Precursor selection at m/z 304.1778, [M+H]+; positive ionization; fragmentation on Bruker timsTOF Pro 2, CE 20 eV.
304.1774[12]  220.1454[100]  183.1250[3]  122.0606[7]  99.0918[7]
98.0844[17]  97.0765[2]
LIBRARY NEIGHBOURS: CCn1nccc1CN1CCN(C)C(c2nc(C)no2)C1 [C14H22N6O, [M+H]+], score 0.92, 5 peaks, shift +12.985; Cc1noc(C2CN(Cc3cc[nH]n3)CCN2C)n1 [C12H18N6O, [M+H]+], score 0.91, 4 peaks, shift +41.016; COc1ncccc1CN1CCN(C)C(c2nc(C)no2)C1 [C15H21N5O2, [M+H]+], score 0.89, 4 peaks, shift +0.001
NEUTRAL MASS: 303.1695
FORMULA: C15H21N5O2
RDBE: 8
SMILES: Cc1ccc(O)c(CN2CCN(C)C(c3nc(C)no3)C2)n1
